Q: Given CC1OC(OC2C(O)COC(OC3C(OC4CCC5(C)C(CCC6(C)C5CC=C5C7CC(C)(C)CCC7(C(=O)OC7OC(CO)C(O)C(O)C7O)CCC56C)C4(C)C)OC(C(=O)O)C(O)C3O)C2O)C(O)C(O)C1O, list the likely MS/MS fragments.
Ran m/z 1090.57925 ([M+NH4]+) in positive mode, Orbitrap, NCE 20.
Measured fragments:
strong (>30%): 439.35744 191.17926
medium (5-30%): 247.16923 205.19519 279.10730 [C11H19O8+] 129.05410 [C6H9O3+] 393.35301 85.02783 [C4H5O2+] 147.06473 [C6H11O4+] 203.17992 261.18457 111.04384 [C6H7O2+]
